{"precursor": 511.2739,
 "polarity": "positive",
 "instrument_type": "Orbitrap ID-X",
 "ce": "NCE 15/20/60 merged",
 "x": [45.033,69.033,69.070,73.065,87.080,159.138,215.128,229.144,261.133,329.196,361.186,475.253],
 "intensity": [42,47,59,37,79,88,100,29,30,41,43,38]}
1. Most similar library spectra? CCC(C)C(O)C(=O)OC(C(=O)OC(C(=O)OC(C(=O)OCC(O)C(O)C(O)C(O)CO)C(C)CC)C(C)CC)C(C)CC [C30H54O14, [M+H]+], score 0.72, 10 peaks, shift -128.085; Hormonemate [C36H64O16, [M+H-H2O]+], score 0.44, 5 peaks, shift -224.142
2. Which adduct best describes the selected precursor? [M+H]+
3. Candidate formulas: C21H38N10OS2 (-1.0 ppm), C23H42O12 (-2.0 ppm), C22H40F2N4O5S (-4.2 ppm), C35H39ClO (-4.5 ppm); 109 CHNOPSFCl formulas within 5 ppm
4. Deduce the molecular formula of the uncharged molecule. C23H42O12
5. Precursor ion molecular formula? C23H43O12+
6. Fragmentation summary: 361.186 C17H29O8+, 329.196 C17H29O6+, 215.128 C11H19O4+, 159.138 C9H19O2+, 87.080 C5H11O+, 69.070 C5H9+, 69.033 C4H5O+, 45.033 C2H5O+
7. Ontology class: Depsipeptides
8. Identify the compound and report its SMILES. CCC(C)C(O)C(=O)OC(C(=O)OC(C(=O)OCC(O)C(O)C(O)C(O)CO)C(C)CC)C(C)C
